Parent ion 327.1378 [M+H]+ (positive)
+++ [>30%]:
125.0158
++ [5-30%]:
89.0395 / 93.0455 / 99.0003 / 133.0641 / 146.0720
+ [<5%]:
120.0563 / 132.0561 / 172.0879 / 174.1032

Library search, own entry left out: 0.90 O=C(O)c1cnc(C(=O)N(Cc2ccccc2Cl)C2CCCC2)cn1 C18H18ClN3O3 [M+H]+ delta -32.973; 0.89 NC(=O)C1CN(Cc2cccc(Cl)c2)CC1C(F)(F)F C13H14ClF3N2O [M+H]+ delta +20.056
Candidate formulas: C18H19ClN4 (+2.1 ppm), C12H20F6O3 (-3.5 ppm), C9H23N6O3PS (+4.7 ppm), C12H21ClF2N4O2 (-4.9 ppm), C12H24Cl2N4O2 (+8.9 ppm); 53 CHNOPSFCl formulas within 10 ppm
Which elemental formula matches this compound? C18H19ClN4
Loss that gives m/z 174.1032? C8H8ClN
Which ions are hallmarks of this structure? 125.0158 = chlorobenzyl
Structure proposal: Clc1cccc(CN2CCCC(c3nnc4ccccn34)C2)c1
Instrument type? Bruker timsTOF Pro 2
Which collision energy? 60 eV
CCS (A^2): 177.9
